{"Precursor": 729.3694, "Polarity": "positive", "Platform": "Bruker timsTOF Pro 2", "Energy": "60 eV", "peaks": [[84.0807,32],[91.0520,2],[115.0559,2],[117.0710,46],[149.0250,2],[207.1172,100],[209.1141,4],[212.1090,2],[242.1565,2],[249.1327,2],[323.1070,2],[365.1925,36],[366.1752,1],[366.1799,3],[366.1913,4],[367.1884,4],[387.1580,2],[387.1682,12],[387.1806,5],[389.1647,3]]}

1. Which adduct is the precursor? [2M+H]+
2. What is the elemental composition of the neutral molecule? C19H28N2O3S
3. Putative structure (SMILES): CCCS(=O)(=O)NC1CCN(C(=O)CC2CCc3ccccc32)CC1
4. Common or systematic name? N-{1-[2-(2,3-dihydro-1H-inden-1-yl)acetyl]piperidin-4-yl}propane-1-sulfonamide
